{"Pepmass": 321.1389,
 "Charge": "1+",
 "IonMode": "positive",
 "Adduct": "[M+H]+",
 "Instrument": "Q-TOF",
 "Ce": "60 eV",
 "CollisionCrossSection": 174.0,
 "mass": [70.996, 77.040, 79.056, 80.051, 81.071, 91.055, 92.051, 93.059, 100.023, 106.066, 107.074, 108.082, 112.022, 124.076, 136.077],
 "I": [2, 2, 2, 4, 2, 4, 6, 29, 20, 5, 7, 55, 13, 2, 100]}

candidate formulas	C15H20N4O2S (+2.9 ppm), C14H22ClF5 (-4.4 ppm), C19H22ClFO (-8.4 ppm); 49 CHNOPSFCl formulas within 10 ppm
formula	C15H20N4O2S
smiles	Cc1cc(C)c(CNC(=O)N(C)Cc2cnc(C)s2)c(=O)[nH]1
